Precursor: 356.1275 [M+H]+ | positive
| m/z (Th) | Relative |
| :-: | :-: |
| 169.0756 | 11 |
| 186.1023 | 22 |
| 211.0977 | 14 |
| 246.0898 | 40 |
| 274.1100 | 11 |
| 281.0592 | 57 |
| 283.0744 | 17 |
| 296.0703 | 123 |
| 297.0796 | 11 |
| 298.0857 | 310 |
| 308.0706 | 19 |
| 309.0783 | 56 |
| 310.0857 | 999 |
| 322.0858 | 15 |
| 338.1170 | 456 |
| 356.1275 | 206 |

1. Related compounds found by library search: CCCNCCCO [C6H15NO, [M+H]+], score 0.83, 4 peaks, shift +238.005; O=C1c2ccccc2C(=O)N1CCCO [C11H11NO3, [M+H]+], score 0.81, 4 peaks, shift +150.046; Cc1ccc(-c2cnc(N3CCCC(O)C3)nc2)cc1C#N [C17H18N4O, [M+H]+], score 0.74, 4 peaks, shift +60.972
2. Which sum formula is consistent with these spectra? C18H18ClN5O
3. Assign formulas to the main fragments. 338.1170 C18H17ClN5+, 310.0857 C16H13ClN5+, 298.0857 C15H13ClN5+
4. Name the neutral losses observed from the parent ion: H2O (water) to 338.1170
5. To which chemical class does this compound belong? Benzenoids > Benzene and substituted derivatives > Aniline and substituted anilines
6. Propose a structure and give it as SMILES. OCCCNc1cc(-c2ccnc(Nc3cccc(Cl)c3)n2)ccn1
7. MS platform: Orbitrap ID-X
8. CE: NCE 45%
